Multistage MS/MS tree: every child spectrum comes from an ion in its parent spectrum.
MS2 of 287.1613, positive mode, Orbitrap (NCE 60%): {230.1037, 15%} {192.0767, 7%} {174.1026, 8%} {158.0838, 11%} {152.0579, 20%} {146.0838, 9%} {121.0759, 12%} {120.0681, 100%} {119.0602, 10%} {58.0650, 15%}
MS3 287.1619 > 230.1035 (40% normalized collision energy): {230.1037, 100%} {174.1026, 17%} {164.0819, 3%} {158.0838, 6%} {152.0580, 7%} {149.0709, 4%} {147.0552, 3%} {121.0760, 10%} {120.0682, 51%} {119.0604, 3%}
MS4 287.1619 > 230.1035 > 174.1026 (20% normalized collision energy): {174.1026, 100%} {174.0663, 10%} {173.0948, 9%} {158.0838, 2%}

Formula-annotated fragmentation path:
C14H19N6O+ -(C3H7N)-> C11H12N5O+ -(CN2O)-> C10H12N3+
Give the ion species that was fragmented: [M+H]+
Anyone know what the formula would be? C14H18N6O
Assigned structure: c1c(C(=O)Nc2cn[nH]c2)ccnc1N1CCN(C)CC1
